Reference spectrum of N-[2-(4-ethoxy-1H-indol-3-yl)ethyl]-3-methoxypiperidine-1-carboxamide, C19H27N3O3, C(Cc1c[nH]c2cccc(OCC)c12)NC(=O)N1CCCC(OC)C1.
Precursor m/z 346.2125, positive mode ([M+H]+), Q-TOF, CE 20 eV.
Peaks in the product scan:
INTENSE, above 30% of base peak: 116.1074 [C6H14NO+] 188.1074 [C12H14NO+] 346.2130 [C19H28N3O3+]
MODERATE, 5-30%: 84.0814 [C5H10N+] 142.0868 [C7H12NO2+] 231.1134 [C13H15N2O2+]
Ion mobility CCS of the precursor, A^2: 176.4
